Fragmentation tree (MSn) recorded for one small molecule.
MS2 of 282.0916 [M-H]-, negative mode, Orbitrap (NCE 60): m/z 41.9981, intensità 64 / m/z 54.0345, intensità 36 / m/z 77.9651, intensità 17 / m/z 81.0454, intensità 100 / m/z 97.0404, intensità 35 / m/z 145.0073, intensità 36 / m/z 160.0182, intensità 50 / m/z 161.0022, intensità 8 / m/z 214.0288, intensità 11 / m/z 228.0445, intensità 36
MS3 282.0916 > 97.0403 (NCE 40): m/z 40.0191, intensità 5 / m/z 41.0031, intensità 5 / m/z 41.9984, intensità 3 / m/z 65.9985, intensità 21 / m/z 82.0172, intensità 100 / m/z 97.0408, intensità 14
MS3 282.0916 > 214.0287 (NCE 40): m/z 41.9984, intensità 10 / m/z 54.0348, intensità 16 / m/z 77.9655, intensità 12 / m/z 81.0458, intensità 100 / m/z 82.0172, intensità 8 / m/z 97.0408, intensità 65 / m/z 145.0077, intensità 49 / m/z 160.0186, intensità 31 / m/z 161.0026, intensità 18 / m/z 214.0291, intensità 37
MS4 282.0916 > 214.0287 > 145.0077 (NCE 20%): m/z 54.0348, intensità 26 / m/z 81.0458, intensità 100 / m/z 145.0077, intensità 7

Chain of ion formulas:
C12H16N3O3S- -(C5H8)-> C7H8N3O3S- -(C3H3NO)-> C4H5N2O2S-
What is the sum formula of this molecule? C12H17N3O3S. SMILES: CC1CC=CCC1C(=O)NS(=O)(=O)c1ccnn1C.
